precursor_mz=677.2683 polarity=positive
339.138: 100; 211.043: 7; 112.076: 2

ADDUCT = [2M+H]+
NEUTRAL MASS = 338.1300
FORMULA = C16H22N2O4S
FRAGMENTS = 211.043 C10H11O3S+
SMILES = CN1CC(NS(=O)(=O)c2cccc3c2OC(C)(C)C3)CCC1=O
NAME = 2,2-dimethyl-N-(1-methyl-6-oxopiperidin-3-yl)-2,3-dihydro-1-benzofuran-7-sulfonamide
INSTRUMENT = Bruker timsTOF Pro 2
COLLISION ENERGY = 40 eV
CCS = 236.9
